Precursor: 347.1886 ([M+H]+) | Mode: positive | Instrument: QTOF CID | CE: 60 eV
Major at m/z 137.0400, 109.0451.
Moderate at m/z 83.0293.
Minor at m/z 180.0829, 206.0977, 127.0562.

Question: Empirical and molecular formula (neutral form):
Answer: C18H23FN4O2
Question: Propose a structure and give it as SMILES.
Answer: CCCc1noc(CN2CCN(C(=O)c3ccc(C)c(F)c3)CC2)n1
Question: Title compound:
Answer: 1-(3-fluoro-4-methylbenzoyl)-4-[(3-propyl-1,2,4-oxadiazol-5-yl)methyl]piperazine
